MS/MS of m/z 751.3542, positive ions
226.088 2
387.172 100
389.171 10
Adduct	[2M+Na]+
Formula	C19H28N2O3S
Fragments	387.172 C19H28N2NaO3S+
Smiles	C1CCC1N(C1CCCN(C(=O)c2cccc(C)c2)CC1)S(C)(=O)=O
Instrument	Bruker timsTOF Pro 2
Collision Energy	40 eV
Ccs	270.2
